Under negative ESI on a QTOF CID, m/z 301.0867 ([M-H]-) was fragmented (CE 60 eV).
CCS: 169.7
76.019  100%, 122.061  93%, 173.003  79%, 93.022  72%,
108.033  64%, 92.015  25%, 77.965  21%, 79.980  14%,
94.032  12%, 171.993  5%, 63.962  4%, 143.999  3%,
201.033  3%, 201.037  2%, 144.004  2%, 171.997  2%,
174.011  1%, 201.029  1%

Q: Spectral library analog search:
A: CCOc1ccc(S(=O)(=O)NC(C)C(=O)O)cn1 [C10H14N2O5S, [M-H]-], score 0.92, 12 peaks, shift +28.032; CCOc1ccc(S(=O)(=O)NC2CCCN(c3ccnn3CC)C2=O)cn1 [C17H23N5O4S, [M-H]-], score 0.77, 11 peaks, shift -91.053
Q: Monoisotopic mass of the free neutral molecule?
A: 302.0936
Q: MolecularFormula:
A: C12H18N2O5S
Q: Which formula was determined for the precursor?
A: C12H17N2O5S-
Q: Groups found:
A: carboxylic acid; sulfonamide; pyridine
Q: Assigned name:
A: (2S)-2-(6-ethoxypyridine-3-sulfonamido)-3-methylbutanoic acid
Q: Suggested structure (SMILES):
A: CCOc1ccc(S(=O)(=O)NC(C(=O)O)C(C)C)cn1
